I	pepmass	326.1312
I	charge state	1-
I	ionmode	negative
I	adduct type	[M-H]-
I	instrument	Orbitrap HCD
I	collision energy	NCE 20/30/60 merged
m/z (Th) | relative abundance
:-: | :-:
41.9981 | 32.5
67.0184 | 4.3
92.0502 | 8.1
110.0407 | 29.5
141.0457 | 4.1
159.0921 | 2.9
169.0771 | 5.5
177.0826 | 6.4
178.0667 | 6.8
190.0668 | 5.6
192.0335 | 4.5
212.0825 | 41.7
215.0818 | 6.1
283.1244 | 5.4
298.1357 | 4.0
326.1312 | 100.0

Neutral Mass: 327.1383
Candidate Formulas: C18H18FN3O2 (+0.5 ppm), C15H22ClF4N (+2.4 ppm), C13H19ClFN7 (+3.1 ppm), C13H18F5N3O (+4.5 ppm); 20 CHNOPSFCl formulas within 5 ppm
Formula: C18H18FN3O2
Smiles: O=C(Nc1cccc(F)c1)NC1CCCN(c2ccccc2)C1=O
